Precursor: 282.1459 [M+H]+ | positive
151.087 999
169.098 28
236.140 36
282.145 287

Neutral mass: 281.1376. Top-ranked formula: C13H19N3O4. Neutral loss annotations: CH2O2 (formic acid (or H2O + CO)) to 236.140. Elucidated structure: CC(C)c1cc(C(=O)N2CCOC(C(=O)O)C2)nn1C. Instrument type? Bruker timsTOF Pro 2. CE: 20 eV. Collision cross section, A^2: 163.5.
